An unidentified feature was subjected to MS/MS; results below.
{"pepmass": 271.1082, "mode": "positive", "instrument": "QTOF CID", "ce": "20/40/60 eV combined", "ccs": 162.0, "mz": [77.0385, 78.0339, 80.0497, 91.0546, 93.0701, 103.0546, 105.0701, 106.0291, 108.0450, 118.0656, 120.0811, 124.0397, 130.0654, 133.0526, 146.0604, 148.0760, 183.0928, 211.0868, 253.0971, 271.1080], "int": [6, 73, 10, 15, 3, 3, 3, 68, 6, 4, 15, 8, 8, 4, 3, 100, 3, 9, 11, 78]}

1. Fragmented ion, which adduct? [M+H]+
2. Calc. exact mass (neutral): 270.1004
3. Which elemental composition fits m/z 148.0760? C9H10NO+
4. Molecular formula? C15H14N2O3
5. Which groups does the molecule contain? carboxylic acid; amide; benzene ring; pyridine
6. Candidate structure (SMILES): Cc1ccc(N(C)C(=O)c2cccnc2)c(C(=O)O)c1
